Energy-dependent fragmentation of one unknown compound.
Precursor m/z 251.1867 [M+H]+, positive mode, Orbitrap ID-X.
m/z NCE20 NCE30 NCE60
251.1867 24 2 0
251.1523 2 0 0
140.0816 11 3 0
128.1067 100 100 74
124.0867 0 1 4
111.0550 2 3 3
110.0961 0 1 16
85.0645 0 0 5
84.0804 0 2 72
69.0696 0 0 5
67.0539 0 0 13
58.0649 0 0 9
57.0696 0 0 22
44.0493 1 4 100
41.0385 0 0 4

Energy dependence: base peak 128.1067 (C7H14NO+) at low CE -> 44.0493 (C2H6N+) at high CE.
1. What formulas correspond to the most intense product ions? 128.1067 C7H14NO+, 110.0961 C7H12N+, 84.0804 C5H10N+, 67.0539 C5H7+, 57.0696 C4H9+, 44.0493 C2H6N+
2. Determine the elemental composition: C13H22N4O
3. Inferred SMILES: CC1CN(Cc2nnc(C3CC3)n2C)CCC1O
